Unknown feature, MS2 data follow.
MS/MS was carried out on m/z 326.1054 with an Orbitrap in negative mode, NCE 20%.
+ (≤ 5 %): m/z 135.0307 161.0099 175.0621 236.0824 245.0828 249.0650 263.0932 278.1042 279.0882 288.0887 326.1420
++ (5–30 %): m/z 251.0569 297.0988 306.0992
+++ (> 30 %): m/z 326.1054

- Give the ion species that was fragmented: [M-H]-
- What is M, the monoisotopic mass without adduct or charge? 327.1132
- MolecularFormula: C16H14FN5O2
- Detected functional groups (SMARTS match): amide, benzene ring, pyrazole, pyrimidine, aryl fluoride
- Which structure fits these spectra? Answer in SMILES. O=C(c1[nH]nc2c(=O)[nH]cnc12)N(Cc1ccccc1F)C1CC1
